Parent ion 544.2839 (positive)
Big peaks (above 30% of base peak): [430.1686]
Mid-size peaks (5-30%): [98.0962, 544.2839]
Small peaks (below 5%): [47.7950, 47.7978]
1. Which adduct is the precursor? [M+H]+
2. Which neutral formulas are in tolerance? C27H35F2N7O3 (-0.6 ppm), C24H44F2NO8P (-1.2 ppm), C17H42ClF3N9O3P (-4.2 ppm); 120 CHNOPSFCl formulas within 5 ppm
3. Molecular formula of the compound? C27H35F2N7O3
4. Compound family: Organoheterocyclic compounds > Pyrimidodiazepines
5. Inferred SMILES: C1(=O)N(C)c2cnc(Nc3ccc(C(=O)NC4CCN(C)CC4)cc3OC)nc2N(C2CCCC2)CC1(F)F
6. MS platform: Orbitrap ID-X
7. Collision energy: 30% (normalized)
